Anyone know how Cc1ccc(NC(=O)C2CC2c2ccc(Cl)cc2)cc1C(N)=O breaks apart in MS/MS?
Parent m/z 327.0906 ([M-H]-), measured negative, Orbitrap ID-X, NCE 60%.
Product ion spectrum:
# m/z (Th)	intensity	Annotation
41.9983	100	CNO-
106.0663	10	C7H8N-
141.0349	2	C10H5O-
149.0722	37	C8H9N2O-
151.0320	4	C9H8Cl-
177.0117	9	C10H6ClO-
